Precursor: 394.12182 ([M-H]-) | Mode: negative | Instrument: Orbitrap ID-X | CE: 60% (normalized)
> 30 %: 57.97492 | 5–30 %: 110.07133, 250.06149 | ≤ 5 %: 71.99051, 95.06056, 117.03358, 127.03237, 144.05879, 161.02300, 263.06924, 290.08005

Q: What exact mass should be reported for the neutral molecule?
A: 395.1304
Q: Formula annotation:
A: C21H21N3O3S
Q: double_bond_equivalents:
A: 13
Q: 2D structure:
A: CCC(CC(c1ccccc1)c1c(O)c2ccccc2oc1=O)=NNC(N)=S
